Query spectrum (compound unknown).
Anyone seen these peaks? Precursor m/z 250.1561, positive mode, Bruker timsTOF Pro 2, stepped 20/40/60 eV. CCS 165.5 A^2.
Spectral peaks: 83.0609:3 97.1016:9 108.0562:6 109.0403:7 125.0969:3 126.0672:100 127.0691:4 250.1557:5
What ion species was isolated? [M+H]+. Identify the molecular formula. C13H19N3O2. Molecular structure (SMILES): Cc1cc(NC(=O)CC2CCCCC2)nc(=O)[nH]1. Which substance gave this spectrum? 2-cyclohexyl-N-(6-methyl-2-oxo-1,2-dihydropyrimidin-4-yl)acetamide.
